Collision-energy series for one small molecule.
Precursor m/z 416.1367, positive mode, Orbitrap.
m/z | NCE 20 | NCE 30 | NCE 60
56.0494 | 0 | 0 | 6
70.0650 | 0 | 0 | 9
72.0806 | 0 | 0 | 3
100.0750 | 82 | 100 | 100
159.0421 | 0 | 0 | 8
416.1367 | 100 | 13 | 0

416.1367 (C21H23ClN3O4+) rules the low-energy spectrum, and 100.0750 (C5H10NO+) rules the high-energy one.
ADDUCT	[M+H]+
FRAGMENTS	100.0750 C5H10NO+
FORMULA	C21H22ClN3O4
SMILES	CC(Oc1ccccc1Cl)C(=O)Nc1ccc2onc(CN3CCOCC3)c2c1
